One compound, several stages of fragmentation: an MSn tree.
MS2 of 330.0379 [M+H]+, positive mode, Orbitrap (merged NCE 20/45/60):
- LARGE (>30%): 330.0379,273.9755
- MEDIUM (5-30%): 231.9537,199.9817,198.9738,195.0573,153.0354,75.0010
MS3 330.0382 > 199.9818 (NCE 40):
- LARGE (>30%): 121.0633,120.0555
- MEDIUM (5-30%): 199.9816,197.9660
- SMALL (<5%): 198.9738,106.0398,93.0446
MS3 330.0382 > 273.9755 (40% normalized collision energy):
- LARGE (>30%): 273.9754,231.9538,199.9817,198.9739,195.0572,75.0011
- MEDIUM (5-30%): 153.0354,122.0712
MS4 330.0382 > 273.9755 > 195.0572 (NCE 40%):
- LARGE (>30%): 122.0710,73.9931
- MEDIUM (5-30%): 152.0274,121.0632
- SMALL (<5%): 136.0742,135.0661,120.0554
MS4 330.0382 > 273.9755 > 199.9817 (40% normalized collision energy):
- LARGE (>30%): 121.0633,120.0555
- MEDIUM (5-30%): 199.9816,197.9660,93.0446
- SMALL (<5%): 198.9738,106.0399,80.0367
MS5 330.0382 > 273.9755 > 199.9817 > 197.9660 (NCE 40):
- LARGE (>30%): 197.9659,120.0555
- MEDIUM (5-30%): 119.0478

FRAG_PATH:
C11H17BrN5S+ -(C4H8)-> C7H9BrN5S+ -(Br)-> C7H9N5S+
- Deduce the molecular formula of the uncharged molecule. C11H16BrN5S
- Molecular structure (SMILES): Cc1c(Br)c(-c2nnc(NCC(C)C)s2)nn1C
